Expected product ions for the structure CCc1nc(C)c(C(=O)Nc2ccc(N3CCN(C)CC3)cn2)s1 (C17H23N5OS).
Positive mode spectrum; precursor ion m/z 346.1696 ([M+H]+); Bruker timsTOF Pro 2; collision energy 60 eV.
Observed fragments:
M/Z | 70.9953 | 113.0300 | 119.0610 | 126.0383 | 128.0535 | 148.0874 | 154.0328 | 162.0673
norm. int. | 11 | 62 | 12 | 100 | 52 | 5 | 42 | 7
assignment | - | C5H7NS+ | C7H7N2+ | C6H8NS+ | C6H10NS+ | C8H10N3+ | C7H8NOS+ | C8H8N3O+
Ion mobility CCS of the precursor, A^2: 199.7
